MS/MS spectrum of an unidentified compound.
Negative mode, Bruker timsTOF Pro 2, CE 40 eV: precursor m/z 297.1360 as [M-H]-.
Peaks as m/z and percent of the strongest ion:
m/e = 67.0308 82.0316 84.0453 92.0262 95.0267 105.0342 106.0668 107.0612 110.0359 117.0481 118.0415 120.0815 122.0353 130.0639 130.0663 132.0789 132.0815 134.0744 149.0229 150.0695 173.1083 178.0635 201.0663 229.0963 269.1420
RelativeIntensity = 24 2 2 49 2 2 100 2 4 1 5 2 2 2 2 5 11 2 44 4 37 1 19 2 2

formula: C16H18N4O2
smiles: [nH]1ccc(C(=O)NC2CCCN(c3ccc(C)cc3)C2=O)n1
name: N-[1-(4-methylphenyl)-2-oxopiperidin-3-yl]-1H-pyrazole-3-carboxamide
